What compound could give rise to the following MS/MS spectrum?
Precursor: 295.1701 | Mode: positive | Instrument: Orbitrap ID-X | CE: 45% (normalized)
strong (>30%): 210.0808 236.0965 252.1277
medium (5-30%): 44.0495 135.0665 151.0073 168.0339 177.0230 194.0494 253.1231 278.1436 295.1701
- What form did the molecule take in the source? [M+H]+
- What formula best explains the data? C13H22N6S
- Anyone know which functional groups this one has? primary amine, aniline nitrogen, thioether, pyrazole, pyrimidine
- Write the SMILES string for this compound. CCCNc1nc(SCCC)nc2c1cnn2CCN
